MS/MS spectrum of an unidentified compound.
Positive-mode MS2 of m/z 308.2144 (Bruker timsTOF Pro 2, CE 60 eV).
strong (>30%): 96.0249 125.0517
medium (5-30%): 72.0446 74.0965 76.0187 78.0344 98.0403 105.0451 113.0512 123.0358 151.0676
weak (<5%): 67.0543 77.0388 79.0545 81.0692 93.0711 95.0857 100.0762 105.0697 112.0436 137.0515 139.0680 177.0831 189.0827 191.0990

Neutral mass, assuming [M+H]+: 308.2144 - 1.0073 = 307.2071 Da.
Mass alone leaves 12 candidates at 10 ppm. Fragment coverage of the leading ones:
C17H29N3S -3.6 ppm, 18%
C17H26FN3O +3.7 ppm, 96%
C20H25N3 +7.4 ppm, 18%
C12H29N5O2S +9.5 ppm, 78%
The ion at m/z 113.0512 discriminates the candidates: C17H26FN3O gives C5H6FN2+, while C12H29N5O2S offers no subformula.
C17H26FN3O was retained as the molecular formula: +3.7 ppm, RDBE 6, best fragment agreement.
Going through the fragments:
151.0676 C8H8FN2+, loss of C9H19NO
125.0517 C6H6FN2+, loss of C11H21NO
123.0358 C6H4FN2+, loss of C11H23NO
113.0512 C5H6FN2+, loss of C12H21NO
105.0451 C6H5N2+, loss of C11H22FNO
98.0403 C5H5FN+, loss of C12H22N2O
96.0249 C5H3FN+, loss of C12H24N2O
74.0965 C4H12N+, loss of C13H15FN2O
72.0446 C3H6NO+, loss of C14H21FN2
This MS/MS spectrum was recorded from CCN(CC)C(=O)CCC1CCN(c2ncccc2F)CC1, which has the formula C17H26FN3O.
